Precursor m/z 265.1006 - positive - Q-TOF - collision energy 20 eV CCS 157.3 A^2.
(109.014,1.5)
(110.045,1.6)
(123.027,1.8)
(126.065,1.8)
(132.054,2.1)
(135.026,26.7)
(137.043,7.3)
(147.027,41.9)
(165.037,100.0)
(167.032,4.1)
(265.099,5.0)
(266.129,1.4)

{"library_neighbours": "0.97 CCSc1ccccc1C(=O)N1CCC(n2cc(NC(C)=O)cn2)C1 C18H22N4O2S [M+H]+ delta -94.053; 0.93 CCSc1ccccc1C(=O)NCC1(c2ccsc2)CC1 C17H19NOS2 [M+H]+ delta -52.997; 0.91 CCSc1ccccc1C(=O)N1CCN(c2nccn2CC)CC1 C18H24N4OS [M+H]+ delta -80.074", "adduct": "[M+H]+", "candidate_formulas": "C13H16N2O2S (+0.3 ppm), C21H12 (-2.2 ppm), C14H17O3P (+6.8 ppm); 25 CHNOPSFCl formulas within 10 ppm", "formula": "C13H16N2O2S", "groups": "amide; lactam; thioether; benzene ring; piperazine", "smiles": "CCSc1ccccc1C(=O)N1CCNC(=O)C1"}
